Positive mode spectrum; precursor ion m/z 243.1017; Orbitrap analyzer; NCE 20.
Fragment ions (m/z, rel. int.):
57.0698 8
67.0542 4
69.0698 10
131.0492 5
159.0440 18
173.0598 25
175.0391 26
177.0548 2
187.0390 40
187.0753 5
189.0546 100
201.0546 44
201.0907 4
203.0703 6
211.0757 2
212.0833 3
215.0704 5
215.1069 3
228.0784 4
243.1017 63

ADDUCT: [M+H-H2O]+
FORMULA: C15H16O4
NP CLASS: Shikimates and Phenylpropanoids / Coumarins / Simple coumarins
GROUPS: alcohol, methoxy, benzene ring
SMILES: c12oc(=O)ccc1ccc(OC)c2CC=C(C)CO
NAME: Micromarin F
REPORTED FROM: Micromelum minutum
